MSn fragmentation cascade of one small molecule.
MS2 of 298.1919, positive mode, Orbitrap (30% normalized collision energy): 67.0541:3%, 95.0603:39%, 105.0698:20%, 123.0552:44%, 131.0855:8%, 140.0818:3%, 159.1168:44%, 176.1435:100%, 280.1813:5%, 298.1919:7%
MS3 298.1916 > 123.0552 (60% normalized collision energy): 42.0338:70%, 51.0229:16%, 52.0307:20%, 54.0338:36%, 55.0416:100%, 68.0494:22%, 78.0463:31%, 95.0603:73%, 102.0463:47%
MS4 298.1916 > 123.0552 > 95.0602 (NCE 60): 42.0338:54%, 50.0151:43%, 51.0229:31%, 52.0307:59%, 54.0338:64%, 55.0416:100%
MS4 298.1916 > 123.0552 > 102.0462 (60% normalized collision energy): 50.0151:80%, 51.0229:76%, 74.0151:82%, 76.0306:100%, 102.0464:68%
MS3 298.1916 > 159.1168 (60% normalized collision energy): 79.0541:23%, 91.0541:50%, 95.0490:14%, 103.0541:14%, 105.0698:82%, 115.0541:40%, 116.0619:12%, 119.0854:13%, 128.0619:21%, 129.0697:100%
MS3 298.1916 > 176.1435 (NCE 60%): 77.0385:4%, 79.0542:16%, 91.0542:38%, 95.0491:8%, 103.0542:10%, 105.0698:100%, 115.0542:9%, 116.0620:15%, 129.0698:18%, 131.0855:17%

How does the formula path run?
C18H24N3O+ -(C12H17N)-> C6H7N2O+ -(CO)-> C5H7N2+
C18H24N3O+ -(C6H9N3O)-> C12H15+
C18H24N3O+ -(C6H6N2O)-> C12H18N+
Q: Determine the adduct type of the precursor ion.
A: [M+H]+
Q: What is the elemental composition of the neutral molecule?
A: C18H23N3O
Q: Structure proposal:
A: c1(C2CCCCN2C(=O)Cc2ccn(C)n2)ccc(C)cc1
